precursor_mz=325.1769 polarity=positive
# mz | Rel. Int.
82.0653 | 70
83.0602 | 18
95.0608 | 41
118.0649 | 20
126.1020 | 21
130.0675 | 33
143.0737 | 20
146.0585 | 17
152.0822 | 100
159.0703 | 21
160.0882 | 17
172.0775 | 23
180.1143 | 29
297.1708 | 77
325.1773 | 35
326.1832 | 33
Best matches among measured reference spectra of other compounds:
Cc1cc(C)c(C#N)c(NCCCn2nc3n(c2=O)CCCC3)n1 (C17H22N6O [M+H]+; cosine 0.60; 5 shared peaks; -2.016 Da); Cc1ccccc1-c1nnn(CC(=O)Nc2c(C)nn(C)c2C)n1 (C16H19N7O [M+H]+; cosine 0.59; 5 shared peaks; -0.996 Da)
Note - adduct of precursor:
[M+H]+
Candidate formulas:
C17H20N6O (-0.7 ppm), C14H26F2N2O2S (+4.1 ppm), C11H22F2N6O3 (-7.8 ppm); 34 CHNOPSFCl formulas within 10 ppm
So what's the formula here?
C17H20N6O
Calculated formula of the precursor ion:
C17H21N6O+
Major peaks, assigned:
160.0882 C9H10N3+; 152.0822 C7H10N3O+; 126.1020 C6H12N3+; 95.0608 C5H7N2+; 83.0602 C4H7N2+
Any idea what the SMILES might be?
CCc1ccccc1-n1cc(C(=O)N(C)CCc2c[nH]cn2)nn1
Instrument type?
Bruker timsTOF Pro 2
CE:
20/40/60 eV combined
Collision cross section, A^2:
184.7
